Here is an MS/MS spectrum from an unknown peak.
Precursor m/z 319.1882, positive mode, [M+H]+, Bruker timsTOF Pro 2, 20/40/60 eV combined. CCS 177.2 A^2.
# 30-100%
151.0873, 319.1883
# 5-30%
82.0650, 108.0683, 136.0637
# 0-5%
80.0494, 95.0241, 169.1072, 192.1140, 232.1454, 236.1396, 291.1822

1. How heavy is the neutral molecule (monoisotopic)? 318.1804
2. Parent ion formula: C15H23N6O2+
3. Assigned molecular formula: C15H22N6O2
4. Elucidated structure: CC(C)(C)c1cc(C(=O)N2CCC(O)(Cn3ccnn3)C2)[nH]n1
